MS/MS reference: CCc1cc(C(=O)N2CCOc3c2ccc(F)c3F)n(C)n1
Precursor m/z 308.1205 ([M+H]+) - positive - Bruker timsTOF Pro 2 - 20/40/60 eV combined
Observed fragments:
ms2 <- data.frame(mz = c(81.0450, 95.0294, 101.0202, 109.0765, 122.0408, 123.0559, 129.0153, 137.0717, 142.0469, 150.0356, 156.0261, 170.0418, 198.0373, 280.0895, 308.1214),
  intensity = c(4, 4, 5, 10, 17, 7, 4, 34, 12, 10, 8, 27, 3, 3, 100),
  annotation = c("C4H5N2+", "C6H4F+", "C5H3F2+", "C6H9N2+", NA, NA, "C6H3F2O+", NA, "C7H6F2N+", NA, "C7H4F2NO+", "C8H6F2NO+", "C9H6F2NO2+", "C13H12F2N3O2+", "C15H16F2N3O2+"))
